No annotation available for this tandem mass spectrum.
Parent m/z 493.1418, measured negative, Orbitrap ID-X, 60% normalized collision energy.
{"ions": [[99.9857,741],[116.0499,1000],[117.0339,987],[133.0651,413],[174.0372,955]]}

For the [M-H]- case the neutral comes to 493.1418 + 1.0073 = 494.1491 Da.
Elemental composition C26H26N2O6S (-4.2 ppm, RDBE 15), picked from 215 formulas within 5 ppm.
The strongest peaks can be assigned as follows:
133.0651 C9H9O-, loss of C17H16N2O5S
117.0339 C8H5O-, loss of C18H20N2O5S
116.0499 C8H6N-, loss of C18H19NO6S
99.9857 C3H2NOS-, loss of C23H23NO5
Possible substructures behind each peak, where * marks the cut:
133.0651 *Oc1ccc2c(c1)CCC2
On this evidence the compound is Carindacillin (C26H26N2O6S), SMILES CC1(C)SC2C(NC(=O)C(C(=O)Oc3ccc4c(c3)CCC4)c3ccccc3)C(=O)N2C1C(=O)O.
